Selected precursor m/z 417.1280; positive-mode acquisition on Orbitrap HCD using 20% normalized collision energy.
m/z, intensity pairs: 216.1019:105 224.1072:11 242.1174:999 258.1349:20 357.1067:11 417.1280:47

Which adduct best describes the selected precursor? [M+H]+
Neutral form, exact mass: 416.1206
Proposed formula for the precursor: C21H22FN2O4S+
Product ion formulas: 242.1174 C15H16NO2+; 216.1019 C13H14NO2+
Which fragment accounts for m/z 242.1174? C15H16NO2+
Which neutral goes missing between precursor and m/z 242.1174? C6H6FNO2S
Assigned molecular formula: C21H21FN2O4S
Hydrogen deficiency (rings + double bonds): 12
Class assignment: Indoles and derivatives / Carbazoles
Substructures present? carboxylic acid, sulfonamide, benzene ring, indole, aryl fluoride
Enter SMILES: c1cc(S(=O)(=O)NC2CCc3c(c4ccccc4n3CCC(=O)O)C2)ccc1F
Which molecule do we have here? Ramatroban
